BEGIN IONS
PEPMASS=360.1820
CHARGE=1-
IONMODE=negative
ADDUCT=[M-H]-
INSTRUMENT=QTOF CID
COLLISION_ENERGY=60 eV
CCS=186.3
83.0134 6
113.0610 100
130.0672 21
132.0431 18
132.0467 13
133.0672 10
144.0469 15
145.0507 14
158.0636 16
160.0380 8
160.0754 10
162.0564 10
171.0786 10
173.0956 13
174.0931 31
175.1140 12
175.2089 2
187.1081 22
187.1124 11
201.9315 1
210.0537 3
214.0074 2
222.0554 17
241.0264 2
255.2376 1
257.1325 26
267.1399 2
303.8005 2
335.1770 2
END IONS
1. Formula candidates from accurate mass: C20H27NO5 (+1.0 ppm), C18H29F2NO2S (+1.6 ppm), C16H28F5NS (+8.3 ppm); 44 CHNOPSFCl formulas within 10 ppm
2. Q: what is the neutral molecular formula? C20H27NO5
3. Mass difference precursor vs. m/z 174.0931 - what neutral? C9H14O4
4. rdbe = 8
5. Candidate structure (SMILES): COc1cc(C2(C(=O)N3CCOC(CC(=O)O)C3)CCCC2)ccc1C
